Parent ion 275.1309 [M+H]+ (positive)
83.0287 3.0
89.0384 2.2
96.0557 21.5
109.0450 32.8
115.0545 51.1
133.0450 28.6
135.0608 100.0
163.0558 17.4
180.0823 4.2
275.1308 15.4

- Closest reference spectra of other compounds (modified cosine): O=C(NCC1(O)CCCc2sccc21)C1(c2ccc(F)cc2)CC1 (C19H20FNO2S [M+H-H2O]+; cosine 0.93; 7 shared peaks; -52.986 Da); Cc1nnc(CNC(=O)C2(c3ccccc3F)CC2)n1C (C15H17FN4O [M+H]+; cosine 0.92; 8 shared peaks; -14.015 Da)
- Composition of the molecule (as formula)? C14H15FN4O
- Assigned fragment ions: 135.0608 C9H8F+; 133.0450 C9H6F+; 115.0545 C9H7+; 109.0450 C7H6F+; 96.0557 C4H6N3+
- What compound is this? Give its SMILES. Fc1cccc(C2(C(=O)NC(C)c3nc[nH]n3)CC2)c1
- Which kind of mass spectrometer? Bruker timsTOF Pro 2
- Energy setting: stepped 20/40/60 eV
- Collision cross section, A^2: 163.8
